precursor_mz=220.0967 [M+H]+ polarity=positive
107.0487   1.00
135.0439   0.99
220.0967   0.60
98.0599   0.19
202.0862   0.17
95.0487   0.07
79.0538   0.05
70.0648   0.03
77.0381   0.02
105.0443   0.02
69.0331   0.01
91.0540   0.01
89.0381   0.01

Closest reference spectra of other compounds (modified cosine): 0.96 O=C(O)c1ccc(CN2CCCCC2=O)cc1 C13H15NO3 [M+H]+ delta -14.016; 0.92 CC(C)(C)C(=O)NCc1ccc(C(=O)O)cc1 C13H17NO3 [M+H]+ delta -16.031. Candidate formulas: C10H15F2NS (+0.4 ppm), C12H13NO3 (-0.5 ppm), C7H14ClN5O (+3.4 ppm), C6H14N5O2P (+4.2 ppm). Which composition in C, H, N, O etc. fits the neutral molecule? C12H13NO3. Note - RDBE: 7. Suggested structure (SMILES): O=C(O)c1ccc(CN2CCCC2=O)cc1. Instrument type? Orbitrap ID-X. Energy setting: NCE 20/30/60 merged.
